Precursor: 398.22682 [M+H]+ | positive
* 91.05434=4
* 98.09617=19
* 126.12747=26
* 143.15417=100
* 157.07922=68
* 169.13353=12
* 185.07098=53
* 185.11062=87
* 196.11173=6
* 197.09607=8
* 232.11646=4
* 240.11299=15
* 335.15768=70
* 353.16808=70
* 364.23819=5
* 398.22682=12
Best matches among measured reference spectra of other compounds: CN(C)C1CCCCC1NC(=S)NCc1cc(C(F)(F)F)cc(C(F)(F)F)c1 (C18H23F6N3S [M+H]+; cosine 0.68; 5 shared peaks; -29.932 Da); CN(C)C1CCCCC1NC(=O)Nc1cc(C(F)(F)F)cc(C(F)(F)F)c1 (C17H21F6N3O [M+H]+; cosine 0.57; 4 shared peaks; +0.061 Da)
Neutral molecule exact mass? 397.2188
Formula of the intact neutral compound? C23H31N3OS
Write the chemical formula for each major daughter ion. 353.16808 C21H25N2OS+; 335.15768 C21H23N2S+; 185.11062 C9H17N2S+; 157.07922 C7H13N2S+; 143.15417 C8H19N2+
2D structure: CN(C)C1CCCCC1NC(=S)NC(c1ccccc1)C(O)c1ccccc1
MS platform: Orbitrap ID-X
CE: NCE 30%
